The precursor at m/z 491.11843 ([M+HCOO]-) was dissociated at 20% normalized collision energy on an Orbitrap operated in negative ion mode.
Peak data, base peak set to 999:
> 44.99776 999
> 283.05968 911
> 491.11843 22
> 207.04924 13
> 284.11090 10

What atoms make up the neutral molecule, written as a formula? C22H22O10
Annotated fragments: 44.99776 CHO2-
NP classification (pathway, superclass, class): Shikimates and Phenylpropanoids; Isoflavonoids; Pterocarpan
Compound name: Trifolirhizin
Structure, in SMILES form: OCC1OC(Oc2ccc3c(c2)OCC2c4cc5c(cc4OC32)OCO5)C(O)C(O)C1O
Family-level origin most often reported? Fabaceae
